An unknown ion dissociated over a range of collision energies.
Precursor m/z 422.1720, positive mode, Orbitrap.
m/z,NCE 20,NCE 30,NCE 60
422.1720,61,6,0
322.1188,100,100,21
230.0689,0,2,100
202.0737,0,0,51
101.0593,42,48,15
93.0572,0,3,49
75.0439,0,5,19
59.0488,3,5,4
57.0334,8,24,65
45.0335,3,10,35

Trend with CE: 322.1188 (C18H16N3O3+) dominant early, 230.0689 (C12H10N2O3+) dominant late.
Adduct	[M+H]+
Fragments	322.1188 C18H16N3O3+; 230.0689 C12H10N2O3+; 202.0737 C11H10N2O2+; 101.0593 C5H9O2+; 93.0572 C6H7N+; 75.0439 C3H7O2+; 57.0334 C3H5O+; 45.0335 C2H5O+
Formula	C23H23N3O5
Smiles	O=c1nc(OCC2COCCO2)cc2n1CCc1cc(OCc3ccccn3)ccc1-2
Name	GPR84 antagonist 8
